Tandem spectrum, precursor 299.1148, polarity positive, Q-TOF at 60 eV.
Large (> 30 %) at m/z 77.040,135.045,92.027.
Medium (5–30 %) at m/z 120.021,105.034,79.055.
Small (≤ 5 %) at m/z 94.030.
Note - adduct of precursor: [M+H]+. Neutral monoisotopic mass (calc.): 298.1066. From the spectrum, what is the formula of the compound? C15H14N4O3. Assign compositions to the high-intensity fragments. 135.045 C8H7O2+, 105.034 C7H5O+, 77.040 C6H5+. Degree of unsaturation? 11. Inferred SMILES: COc1ccccc1C(=O)NCc1nc(-c2ccco2)n[nH]1.
